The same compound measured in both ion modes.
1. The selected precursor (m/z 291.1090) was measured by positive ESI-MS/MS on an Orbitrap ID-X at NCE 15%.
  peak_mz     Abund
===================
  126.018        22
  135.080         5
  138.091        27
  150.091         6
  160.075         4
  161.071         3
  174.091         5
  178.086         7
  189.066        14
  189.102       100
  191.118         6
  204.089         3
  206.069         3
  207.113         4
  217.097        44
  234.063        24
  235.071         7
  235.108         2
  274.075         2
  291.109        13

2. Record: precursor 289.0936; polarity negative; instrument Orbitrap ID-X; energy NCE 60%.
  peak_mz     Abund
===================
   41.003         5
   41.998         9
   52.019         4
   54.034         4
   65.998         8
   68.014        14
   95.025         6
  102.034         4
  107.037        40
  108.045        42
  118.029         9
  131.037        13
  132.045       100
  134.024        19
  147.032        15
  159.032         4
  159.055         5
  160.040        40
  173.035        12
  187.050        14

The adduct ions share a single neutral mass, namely 290.1017 from 291.1090 as [M+H]+, 290.1009 from 289.0936 as [M-H]-.
From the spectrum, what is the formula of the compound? C13H14N4O4. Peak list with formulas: from the [M-H]- precursor, 134.024 C7H4NO2-; 132.045 C8H6NO-; 118.029 C7H4NO-; 108.045 C6H6NO-; 41.998 CNO-. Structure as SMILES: CCOc1ccccc1NC(=O)c1cn(CC(=O)O)nn1.
